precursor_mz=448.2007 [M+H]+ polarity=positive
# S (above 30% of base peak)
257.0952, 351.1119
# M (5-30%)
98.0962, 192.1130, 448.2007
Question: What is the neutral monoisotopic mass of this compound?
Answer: 447.1940
Question: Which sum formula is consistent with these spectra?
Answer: C21H29N5O4S
Question: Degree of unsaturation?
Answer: 10
Question: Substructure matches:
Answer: sulfonamide; piperidine; imidazole
Question: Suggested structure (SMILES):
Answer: Cc1noc(C)c1S(=O)(=O)N1CCC(COc2ccc3nc(C(C)(C)C)cn3n2)CC1
Question: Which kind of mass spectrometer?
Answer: Orbitrap ID-X
Question: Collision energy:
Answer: 30% (normalized)
